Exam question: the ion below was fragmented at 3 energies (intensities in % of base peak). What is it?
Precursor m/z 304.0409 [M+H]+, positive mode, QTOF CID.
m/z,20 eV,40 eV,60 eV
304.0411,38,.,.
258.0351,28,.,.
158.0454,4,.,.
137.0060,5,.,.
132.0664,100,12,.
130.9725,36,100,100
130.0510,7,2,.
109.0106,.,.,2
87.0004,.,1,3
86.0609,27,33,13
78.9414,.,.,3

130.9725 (C5H4ClS+) becomes the base peak at high energy, while 132.0664 (C5H10NO3+) holds that role at low energy.
Q: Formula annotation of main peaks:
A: 258.0351 C11H13ClNO2S+; 132.0664 C5H10NO3+; 130.9725 C5H4ClS+; 86.0609 C4H8NO+
Q: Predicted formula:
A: C12H14ClNO4S
Q: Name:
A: 4-[3-(5-chlorothiophen-2-yl)propanoyl]morpholine-2-carboxylic acid
Q: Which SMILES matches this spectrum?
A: O=C(O)C1CN(C(=O)CCc2ccc(Cl)s2)CCO1
